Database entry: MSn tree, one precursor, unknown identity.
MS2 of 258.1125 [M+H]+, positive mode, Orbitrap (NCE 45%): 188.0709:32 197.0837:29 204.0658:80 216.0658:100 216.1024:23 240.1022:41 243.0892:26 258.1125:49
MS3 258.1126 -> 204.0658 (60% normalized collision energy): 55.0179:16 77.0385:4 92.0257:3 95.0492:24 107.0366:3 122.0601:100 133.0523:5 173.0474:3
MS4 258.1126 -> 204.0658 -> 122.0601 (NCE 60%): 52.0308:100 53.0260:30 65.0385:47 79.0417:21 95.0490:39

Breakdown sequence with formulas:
C15H16NO3+ -(C4H6)-> C11H10NO3+
Elemental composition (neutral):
C15H15NO3
What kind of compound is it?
Organoheterocyclic compounds > Quinolines and derivatives > Quinolones and derivatives
Which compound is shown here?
Haplamine
Assigned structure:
COc1ccc2[nH]c(=O)c3c(c2c1)OC(C)(C)C=C3
In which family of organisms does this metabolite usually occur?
Rutaceae
